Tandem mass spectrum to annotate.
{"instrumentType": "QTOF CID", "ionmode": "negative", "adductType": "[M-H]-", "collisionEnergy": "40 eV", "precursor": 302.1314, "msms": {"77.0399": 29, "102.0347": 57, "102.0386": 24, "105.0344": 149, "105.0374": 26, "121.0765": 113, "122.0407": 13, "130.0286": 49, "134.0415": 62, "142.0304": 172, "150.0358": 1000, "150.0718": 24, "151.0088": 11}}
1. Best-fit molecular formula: C16H18FN3O2
2. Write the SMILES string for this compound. Cn1nc(C2CC2)cc1C(=O)NCc1ccc(CO)c(F)c1
